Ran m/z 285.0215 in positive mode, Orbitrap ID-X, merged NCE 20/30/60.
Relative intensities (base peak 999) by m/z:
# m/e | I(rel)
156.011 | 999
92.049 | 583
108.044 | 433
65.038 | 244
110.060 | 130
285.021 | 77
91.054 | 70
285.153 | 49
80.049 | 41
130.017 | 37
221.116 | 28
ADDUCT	[M+H]+
FORMULA	C10H9ClN4O2S
FRAGMENTS	156.011 C6H6NO2S+; 130.017 C4H5ClN3+; 92.049 C6H6N+
RDBE	8
CLASS	Benzenesulfonamides
NAME	Sulfachloropyridazine
SMILES	Nc1ccc(S(=O)(=O)Nc2ccc(Cl)nn2)cc1
